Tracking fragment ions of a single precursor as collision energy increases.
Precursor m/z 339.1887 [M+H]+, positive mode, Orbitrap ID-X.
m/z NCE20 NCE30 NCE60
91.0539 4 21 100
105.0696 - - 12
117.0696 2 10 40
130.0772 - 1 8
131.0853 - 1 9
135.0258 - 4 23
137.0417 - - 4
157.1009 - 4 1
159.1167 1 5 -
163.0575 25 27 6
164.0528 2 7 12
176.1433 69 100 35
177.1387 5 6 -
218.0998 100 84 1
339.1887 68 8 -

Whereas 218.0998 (C13H16NS+) is the most intense fragment under gentle conditions, 91.0539 (C7H7+) prevails under harsh ones.
Question: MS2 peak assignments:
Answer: 218.0998 C13H16NS+, 176.1433 C12H18N+, 164.0528 C9H10NS+, 135.0258 C8H7S+, 117.0696 C9H9+, 105.0696 C8H9+, 91.0539 C7H7+
Question: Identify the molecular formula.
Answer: C21H26N2S
Question: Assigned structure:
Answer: Cc1cc(C)cc(NC(=S)N2CCC(Cc3ccccc3)CC2)c1
Question: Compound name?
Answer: 4-benzyl-N-(3,5-dimethylphenyl)piperidine-1-carbothioamide
